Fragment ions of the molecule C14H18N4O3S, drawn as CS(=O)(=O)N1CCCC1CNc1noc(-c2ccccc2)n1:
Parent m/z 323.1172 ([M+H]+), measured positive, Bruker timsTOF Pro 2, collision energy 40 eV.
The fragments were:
DOMINANT (30-100%):
84.0809 [C5H10N+],105.0338,162.0602 [C6H12NO2S+]
INTERMEDIATE (5-30%):
70.0652 [C4H8N+],77.0386 [C6H5+],108.0118 [C2H6NO2S+],174.0670 [C9H8N3O+],244.1319 [C13H16N4O+]
